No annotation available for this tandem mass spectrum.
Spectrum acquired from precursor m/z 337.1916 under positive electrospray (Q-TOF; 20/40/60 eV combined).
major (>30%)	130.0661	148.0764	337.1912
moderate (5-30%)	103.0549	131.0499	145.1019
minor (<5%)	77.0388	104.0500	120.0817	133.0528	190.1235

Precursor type [M+H]+; M(neutral) = 337.1916 - 1.0073 = 336.1843 Da.
Q: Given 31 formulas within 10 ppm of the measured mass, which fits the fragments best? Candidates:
C21H24N2O2 +1.6 ppm, 100%
C18H25FN2O3 -1.8 ppm, 100%
C14H21FN8O +6.2 ppm, 100%
C18H28N2O2S -8.4 ppm, 100%
Candidate C21H24N2O2 preferred (+1.6 ppm, RDBE 11); candidates such as C18H25FN2O3 achieve the same coverage only with more heteroatom kinds.
With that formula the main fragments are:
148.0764 C9H10NO+, loss of C12H15NO
145.1019 C11H13+, loss of C10H12N2O2
131.0499 C9H7O+, loss of C12H18N2O
130.0661 C9H8N+, loss of C12H17NO2
120.0817 C8H10N+, loss of C13H15NO2
103.0549 C8H7+, loss of C13H18N2O2
77.0388 C6H5+, loss of C15H20N2O2; phenyl
The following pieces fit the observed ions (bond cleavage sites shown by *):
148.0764 *C1CCCc2[nH]c(=O)ccc21
145.1019 *Cc1ccc2c(c1)CCCC2
Output: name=N-(2-oxo-1,2,5,6,7,8-hexahydroquinolin-5-yl)-2-(5,6,7,8-tetrahydronaphthalen-2-yl)acetamide; formula=C21H24N2O2; smiles=O=C(Cc1ccc2c(c1)CCCC2)NC1CCCc2[nH]c(=O)ccc21
